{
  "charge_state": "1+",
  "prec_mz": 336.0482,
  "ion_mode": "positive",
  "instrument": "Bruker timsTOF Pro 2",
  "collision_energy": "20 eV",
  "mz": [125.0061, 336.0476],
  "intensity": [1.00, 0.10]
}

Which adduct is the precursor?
[M+H]+
Exact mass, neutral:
335.0398
Elemental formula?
C14H13N3O3S2
Q: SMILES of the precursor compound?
c1scc(C)c1-c1nc(-c2cccc(NS(C)(=O)=O)c2)no1
What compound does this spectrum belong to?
N-{3-[5-(4-methylthiophen-3-yl)-1,2,4-oxadiazol-3-yl]phenyl}methanesulfonamide
